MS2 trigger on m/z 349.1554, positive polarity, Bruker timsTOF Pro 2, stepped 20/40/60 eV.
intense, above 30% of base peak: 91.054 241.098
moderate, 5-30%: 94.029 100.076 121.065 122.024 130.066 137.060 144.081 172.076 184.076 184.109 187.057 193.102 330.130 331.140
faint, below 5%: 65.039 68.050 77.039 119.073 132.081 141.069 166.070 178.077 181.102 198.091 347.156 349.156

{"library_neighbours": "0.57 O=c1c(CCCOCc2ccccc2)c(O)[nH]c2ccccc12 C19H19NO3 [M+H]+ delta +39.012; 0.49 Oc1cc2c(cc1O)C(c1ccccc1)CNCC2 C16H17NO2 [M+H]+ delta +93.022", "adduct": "[M+H]+", "formula": "C21H20N2O3", "fragments": "241.098 C14H13N2O2+, 193.102 C15H13+, 178.077 C14H10+, 130.066 C9H8N+, 122.024 C6H4NO2+, 121.065 C8H9O+, 94.029 C5H4NO+, 91.054 C7H7+", "smiles": "O=C(NCc1cccc(COCc2ccccc2)c1)c1cc[nH]c(=O)c1"}
